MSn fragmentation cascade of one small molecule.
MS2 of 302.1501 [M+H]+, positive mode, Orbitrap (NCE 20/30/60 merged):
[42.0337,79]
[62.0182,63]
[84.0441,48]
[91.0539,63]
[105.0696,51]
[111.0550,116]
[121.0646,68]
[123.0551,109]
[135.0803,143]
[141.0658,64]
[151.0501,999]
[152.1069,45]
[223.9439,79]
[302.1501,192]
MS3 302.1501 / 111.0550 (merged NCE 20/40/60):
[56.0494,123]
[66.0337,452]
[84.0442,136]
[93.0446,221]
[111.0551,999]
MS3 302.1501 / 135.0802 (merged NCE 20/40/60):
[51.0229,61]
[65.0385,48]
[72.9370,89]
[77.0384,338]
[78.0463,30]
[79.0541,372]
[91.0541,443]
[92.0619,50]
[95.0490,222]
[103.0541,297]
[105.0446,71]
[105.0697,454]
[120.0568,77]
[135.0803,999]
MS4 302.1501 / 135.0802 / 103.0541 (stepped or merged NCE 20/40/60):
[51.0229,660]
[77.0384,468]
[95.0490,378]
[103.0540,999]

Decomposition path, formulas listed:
C16H20N3O3+, minus C11H13NO2 gives C5H7N2O+
C16H20N3O3+, minus C7H9N3O2 gives C9H11O+, minus CH4O gives C8H7+
{"formula": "C16H19N3O3", "smiles": "COc1ccc(CCNC(=O)Cn2cncc(C)c2=O)cc1"}
